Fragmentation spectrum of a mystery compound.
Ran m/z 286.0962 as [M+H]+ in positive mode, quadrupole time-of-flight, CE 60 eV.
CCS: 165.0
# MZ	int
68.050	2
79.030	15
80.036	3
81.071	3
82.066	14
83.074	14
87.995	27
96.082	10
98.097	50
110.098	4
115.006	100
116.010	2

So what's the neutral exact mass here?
285.0880
Which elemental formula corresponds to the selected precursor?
C12H17ClN3O3+
Interpreted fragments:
115.006 C4H4ClN2+; 110.098 C7H12N+; 98.097 C6H12N+; 96.082 C6H10N+; 83.074 C5H9N+; 82.066 C5H8N+; 79.030 C4H3N2+
What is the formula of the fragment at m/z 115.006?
C4H4ClN2+
Anyone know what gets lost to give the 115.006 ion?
C8H13NO3
Which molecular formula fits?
C12H16ClN3O3
Calc. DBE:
6
Functional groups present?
carboxylic acid, amide, pyrrolidine, pyrazole, aryl chloride
In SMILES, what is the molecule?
CC1(C)CCN(C(=O)Cn2cc(Cl)cn2)C1C(=O)O
